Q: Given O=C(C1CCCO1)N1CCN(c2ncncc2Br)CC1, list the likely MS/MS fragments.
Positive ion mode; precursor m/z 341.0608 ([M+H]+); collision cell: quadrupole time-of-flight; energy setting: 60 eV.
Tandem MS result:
67.0422=4
70.0656=2
71.0620=3
80.0383=2
93.0449=6
94.0613=2
95.0496=3
98.0610=38
120.0565=8
124.0762=2
145.9609=28
146.9560=30
158.9578=7
172.9713=100
173.9667=20
199.9820=39
Collision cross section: 170.1
